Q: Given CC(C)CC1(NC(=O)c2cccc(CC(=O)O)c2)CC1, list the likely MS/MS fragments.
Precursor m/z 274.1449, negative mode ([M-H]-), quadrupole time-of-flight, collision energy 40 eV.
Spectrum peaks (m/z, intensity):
(212.144 81%), (170.098 4%), (147.081 65%), (145.068 100%), (138.094 57%), (132.056 75%), (117.069 85%), (96.045 64%), (82.064 94%)
